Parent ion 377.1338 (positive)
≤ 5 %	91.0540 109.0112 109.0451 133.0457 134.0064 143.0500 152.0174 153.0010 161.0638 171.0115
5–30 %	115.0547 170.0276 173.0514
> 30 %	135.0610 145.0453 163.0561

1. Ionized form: [M+H]+
2. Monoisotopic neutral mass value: 376.1257
3. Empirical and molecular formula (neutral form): C19H21FN2O3S
4. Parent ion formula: C19H22FN2O3S+
5. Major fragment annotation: 163.0561 C10H8FO+; 145.0453 C10H6F+; 135.0610 C9H8F+
6. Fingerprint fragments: 109.0451 = fluorobenzyl
7. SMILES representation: CN(C)S(=O)(=O)c1ccccc1CNC(=O)C1CC1c1ccc(F)cc1
8. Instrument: Bruker timsTOF Pro 2
9. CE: 40 eV
10. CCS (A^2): 188.6
